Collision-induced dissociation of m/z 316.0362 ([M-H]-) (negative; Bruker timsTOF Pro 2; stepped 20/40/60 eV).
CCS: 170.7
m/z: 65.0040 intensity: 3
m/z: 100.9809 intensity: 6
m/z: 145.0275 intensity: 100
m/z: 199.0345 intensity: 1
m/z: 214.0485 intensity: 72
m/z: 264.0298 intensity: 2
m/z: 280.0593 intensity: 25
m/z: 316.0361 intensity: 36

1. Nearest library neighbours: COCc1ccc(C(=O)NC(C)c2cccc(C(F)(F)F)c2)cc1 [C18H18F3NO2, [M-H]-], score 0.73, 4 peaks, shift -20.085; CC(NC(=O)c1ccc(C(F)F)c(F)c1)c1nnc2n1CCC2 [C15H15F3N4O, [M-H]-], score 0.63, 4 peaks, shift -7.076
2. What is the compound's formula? C14H11ClF3NO2
3. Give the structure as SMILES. CC(NC(=O)c1ccc(Cl)o1)c1ccc(C(F)(F)F)cc1
